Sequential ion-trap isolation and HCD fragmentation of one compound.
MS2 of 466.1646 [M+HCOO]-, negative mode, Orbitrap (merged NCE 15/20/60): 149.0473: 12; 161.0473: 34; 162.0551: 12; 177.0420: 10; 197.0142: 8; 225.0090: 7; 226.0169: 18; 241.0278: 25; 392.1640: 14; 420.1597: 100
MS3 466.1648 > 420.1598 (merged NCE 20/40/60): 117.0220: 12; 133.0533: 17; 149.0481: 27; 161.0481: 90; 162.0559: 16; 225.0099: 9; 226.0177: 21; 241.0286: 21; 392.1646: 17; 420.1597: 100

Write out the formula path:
C21H28N3O7S- -(CH2O2)-> C20H26N3O5S-
- Molecular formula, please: C20H27N3O5S
- Write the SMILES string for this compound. C1CN(S(=O)(=O)c2ccc3c(c2)NC(=O)C(C)O3)CCC1C(=O)NC1CCCC1
- What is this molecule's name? N-cyclopentyl-1-[(2-methyl-3-oxo-3,4-dihydro-2H-1,4-benzoxazin-6-yl)sulfonyl]piperidine-4-carboxamide
